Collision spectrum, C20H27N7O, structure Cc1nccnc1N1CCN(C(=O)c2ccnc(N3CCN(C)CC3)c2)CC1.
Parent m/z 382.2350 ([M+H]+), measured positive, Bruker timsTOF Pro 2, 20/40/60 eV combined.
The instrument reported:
m/z	Height
119.061	12
120.068	8
121.077	8
147.057	6
162.103	7
190.098	8
325.178	81
382.237	100
CCS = 203.8
